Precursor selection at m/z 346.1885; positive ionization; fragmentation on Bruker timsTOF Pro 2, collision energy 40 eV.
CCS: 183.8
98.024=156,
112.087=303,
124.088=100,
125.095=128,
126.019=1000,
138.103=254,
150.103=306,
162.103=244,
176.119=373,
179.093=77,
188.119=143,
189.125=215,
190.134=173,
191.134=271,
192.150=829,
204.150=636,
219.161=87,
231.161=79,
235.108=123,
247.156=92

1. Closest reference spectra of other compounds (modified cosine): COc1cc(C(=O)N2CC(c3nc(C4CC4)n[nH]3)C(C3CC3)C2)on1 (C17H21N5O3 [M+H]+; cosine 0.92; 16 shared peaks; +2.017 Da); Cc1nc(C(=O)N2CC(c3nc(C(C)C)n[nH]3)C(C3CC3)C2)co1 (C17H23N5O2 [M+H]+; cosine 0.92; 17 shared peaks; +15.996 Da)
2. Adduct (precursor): [M+H]+
3. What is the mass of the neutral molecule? 345.1801
4. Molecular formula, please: C17H23N5O3
5. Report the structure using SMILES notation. c1(OC)cc(C(=O)N2CC(c3nc(C(C)C)n[nH]3)C(C3CC3)C2)on1
